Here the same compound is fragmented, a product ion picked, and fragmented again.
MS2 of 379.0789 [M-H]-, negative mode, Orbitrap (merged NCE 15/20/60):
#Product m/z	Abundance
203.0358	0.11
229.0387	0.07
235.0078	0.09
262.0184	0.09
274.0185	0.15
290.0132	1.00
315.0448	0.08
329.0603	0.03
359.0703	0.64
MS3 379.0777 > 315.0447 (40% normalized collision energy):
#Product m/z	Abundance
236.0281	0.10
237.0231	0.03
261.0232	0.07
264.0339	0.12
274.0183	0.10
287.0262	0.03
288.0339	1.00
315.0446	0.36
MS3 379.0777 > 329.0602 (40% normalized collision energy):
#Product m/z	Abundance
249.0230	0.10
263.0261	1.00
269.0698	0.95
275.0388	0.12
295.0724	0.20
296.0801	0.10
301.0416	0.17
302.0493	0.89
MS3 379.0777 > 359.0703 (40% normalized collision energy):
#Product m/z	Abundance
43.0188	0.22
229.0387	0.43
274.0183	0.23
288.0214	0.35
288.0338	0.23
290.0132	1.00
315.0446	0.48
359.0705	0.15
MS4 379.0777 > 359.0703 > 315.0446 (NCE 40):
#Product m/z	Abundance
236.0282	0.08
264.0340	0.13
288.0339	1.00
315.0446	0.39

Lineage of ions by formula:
C18H12FN6OS- -(C2H5FO)-> C16H7N6S-
C18H12FN6OS- -(FH)-> C18H11N6OS- -(C2H4O)-> C16H7N6S-
{"formula": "C18H13FN6OS", "class": "Aminothiophenes", "smiles": "N#Cc1ccc(-c2c(-c3ncn[nH]3)sc(N3CCOCC3)c2C#N)c(F)c1"}
